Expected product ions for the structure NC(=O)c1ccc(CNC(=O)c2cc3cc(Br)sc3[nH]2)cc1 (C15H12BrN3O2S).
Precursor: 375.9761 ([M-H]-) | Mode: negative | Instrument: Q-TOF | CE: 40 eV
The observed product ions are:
strong [30-100%]:
78.9177 / 199.9177
medium [5-30%]:
118.9826 / 120.0443 / 175.0520 / 375.9791
CCS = 198.5
